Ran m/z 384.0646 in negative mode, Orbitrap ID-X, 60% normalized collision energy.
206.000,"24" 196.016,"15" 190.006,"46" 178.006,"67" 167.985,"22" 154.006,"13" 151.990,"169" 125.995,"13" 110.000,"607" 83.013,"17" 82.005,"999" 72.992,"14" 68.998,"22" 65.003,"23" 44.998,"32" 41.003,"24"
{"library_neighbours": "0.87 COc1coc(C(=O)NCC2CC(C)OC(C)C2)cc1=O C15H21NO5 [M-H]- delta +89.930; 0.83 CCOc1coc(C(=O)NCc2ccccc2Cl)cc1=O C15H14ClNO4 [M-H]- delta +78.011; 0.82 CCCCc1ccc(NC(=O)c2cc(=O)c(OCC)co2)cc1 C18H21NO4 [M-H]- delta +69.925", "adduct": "[M-H]-", "candidate_formulas": "C11H18ClFN5O5P (+0.2 ppm), C20H16ClNO5 (+0.5 ppm), C21H12ClN5O (-3.0 ppm); 89 CHNOPSFCl formulas within 5 ppm", "formula": "C20H16ClNO5", "smiles": "COc1ccc(Cl)cc1NC(=O)c1cc(=O)c(OCc2ccccc2)co1"}
